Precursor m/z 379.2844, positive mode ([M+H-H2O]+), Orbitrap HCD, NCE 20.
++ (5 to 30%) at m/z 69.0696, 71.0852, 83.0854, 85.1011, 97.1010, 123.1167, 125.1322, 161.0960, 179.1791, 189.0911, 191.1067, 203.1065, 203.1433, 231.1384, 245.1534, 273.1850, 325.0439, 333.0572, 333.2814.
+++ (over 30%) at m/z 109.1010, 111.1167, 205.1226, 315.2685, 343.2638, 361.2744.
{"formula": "C23H40O5", "smiles": "CCC(C)CC(C)CC(CO)CC(C)C=C(C)C=C(CC(C)C(=O)O)C(=O)O", "name": "Radiclonic acid"}
